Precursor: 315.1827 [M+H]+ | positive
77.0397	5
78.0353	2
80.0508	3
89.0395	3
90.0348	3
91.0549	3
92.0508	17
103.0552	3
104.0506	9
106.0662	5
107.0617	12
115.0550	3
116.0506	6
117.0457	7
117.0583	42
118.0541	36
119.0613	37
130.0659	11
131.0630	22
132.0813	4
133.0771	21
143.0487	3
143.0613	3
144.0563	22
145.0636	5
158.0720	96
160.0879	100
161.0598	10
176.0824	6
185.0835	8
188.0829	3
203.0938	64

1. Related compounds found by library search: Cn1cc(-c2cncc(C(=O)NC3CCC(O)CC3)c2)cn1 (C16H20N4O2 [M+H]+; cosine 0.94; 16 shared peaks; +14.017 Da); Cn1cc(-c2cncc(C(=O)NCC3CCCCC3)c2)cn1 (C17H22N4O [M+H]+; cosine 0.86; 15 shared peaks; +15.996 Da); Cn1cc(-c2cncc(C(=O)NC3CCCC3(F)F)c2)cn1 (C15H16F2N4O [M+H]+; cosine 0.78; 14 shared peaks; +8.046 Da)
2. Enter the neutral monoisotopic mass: 314.1743
3. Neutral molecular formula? C17H22N4O2
4. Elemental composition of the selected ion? C17H23N4O2+
5. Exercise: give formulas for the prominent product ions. 203.0938 C10H11N4O+; 160.0879 C9H10N3+; 158.0720 C9H8N3+
6. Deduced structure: Cn1cc(-c2cncc(C(=O)NC3CCC(CO)CC3)c2)cn1
7. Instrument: Bruker timsTOF Pro 2
8. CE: 60 eV
9. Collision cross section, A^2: 191.1
